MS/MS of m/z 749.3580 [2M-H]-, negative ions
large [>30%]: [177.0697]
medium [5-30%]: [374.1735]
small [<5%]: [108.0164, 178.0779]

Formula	C16H29N3O5S
Fragments	177.0697 C6H13N2O2S-
Smiles	CCNS(=O)(=O)C1CCN(C(=O)NC2CCOC3(CCOCC3)C2)C1
Instrument	Bruker timsTOF Pro 2
Collision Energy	40 eV
Ccs	269.0
